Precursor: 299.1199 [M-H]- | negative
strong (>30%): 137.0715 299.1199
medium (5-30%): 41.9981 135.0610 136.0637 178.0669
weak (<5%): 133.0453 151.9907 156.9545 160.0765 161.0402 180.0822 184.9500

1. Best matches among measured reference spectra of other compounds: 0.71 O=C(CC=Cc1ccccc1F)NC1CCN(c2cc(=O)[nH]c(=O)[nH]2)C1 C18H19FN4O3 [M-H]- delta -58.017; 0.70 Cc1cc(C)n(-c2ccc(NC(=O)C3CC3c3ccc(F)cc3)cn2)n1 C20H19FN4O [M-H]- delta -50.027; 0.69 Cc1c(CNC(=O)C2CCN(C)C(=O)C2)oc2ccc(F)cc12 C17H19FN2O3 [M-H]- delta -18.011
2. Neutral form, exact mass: 300.1274
3. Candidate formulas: C17H17FN2O2 (-0.8 ppm), C19H21ClO (-3.1 ppm), C12H17F5N2O (+3.6 ppm), C11H23Cl2FN4 (-4.0 ppm); 20 CHNOPSFCl formulas within 5 ppm
4. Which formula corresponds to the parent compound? C17H17FN2O2
5. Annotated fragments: 178.0669 C10H9FNO-; 137.0715 C7H9N2O-; 136.0637 C7H8N2O-; 135.0610 C9H8F-; 41.9981 CNO-
6. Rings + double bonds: 10
7. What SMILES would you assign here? O=C(Nc1noc2c1CCCC2)C1CC1c1ccc(F)cc1
8. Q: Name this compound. 2-(4-fluorophenyl)-N-(4,5,6,7-tetrahydro-1,2-benzoxazol-3-yl)cyclopropane-1-carboxamide
9. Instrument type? Orbitrap ID-X
10. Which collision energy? merged NCE 20/30/60
